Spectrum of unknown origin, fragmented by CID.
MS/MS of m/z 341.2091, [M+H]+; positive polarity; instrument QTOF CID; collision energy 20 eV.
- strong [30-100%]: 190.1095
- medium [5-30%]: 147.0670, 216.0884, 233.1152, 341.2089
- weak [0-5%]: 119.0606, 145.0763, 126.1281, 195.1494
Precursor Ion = C18H25N6O+
Formula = C18H24N6O
Rdbe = 10
Groups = urea; benzene ring
Smiles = CC(NC(=O)NCCC1=CCCCC1)c1nnnn1-c1ccccc1
